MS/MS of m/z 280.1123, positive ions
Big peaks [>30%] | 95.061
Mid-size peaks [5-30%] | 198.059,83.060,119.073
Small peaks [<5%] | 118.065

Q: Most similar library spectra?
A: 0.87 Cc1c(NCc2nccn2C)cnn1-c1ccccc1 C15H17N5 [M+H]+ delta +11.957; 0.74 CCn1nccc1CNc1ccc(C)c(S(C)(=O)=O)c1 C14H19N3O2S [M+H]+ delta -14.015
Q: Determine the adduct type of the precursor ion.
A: [M+H]+
Q: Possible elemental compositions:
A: C13H14F5N (+1.4 ppm), C13H17N3O2S (+3.1 ppm), C7H17ClF3N5O (-8.4 ppm); 25 CHNOPSFCl formulas within 10 ppm
Q: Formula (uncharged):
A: C13H17N3O2S
Q: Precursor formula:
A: C13H18N3O2S+
Q: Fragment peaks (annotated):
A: 198.059 C9H12NO2S+; 95.061 C5H7N2+; 83.060 C4H7N2+
Q: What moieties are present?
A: sulfone, aniline nitrogen, benzene ring, pyrazole
Q: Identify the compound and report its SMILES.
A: Cc1ccc(NCc2ccnn2C)cc1S(C)(=O)=O
Q: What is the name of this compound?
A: 3-methanesulfonyl-4-methyl-N-[(1-methyl-1H-pyrazol-5-yl)methyl]aniline
Q: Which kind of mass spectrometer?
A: Bruker timsTOF Pro 2
Q: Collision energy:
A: 40 eV
Q: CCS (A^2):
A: 159.9
